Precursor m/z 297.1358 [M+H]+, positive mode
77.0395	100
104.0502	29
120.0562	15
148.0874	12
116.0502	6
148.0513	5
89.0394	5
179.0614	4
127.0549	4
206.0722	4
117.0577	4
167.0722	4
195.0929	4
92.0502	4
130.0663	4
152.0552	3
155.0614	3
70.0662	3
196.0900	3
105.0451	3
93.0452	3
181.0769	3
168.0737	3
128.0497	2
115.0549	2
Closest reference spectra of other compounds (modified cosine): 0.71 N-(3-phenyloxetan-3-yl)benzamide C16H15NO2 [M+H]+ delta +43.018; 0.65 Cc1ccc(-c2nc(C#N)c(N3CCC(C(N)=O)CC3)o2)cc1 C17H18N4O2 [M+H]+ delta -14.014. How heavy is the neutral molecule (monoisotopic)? 296.1273. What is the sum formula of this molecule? C16H16N4O2. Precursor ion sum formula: C16H17N4O2+. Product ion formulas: 206.0722 C13H8N3+, 155.0614 C10H7N2+, 92.0502 C6H6N+, 77.0395 C6H5+. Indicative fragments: 77.0395 = phenyl. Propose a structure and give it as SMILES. CCn1ncc(-c2nn(-c3ccccc3)cc2C(=O)O)c1C. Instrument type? Bruker timsTOF Pro 2. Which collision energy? 60 eV.
